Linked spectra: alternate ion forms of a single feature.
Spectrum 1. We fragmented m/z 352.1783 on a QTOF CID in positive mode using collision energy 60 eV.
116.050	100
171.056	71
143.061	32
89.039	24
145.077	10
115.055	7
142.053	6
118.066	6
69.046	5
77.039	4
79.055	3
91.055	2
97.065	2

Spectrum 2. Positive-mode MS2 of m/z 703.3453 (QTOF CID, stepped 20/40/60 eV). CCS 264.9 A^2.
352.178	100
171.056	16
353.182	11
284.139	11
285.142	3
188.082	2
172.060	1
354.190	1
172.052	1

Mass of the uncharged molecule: 351.1710 from 352.1783 as [M+H]+; 351.1690 from 703.3453 as [2M+H]+.
1. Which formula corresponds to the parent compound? C19H21N5O2
2. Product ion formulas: from the [M+H]+ precursor, 171.056 C10H7N2O+; 145.077 C9H9N2+; 143.061 C9H7N2+; 116.050 C8H6N+; 89.039 C7H5+
3. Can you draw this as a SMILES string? O=C(NC1CC(Cn2ccnc2)CC1O)c1ccc(-c2cn[nH]c2)cc1
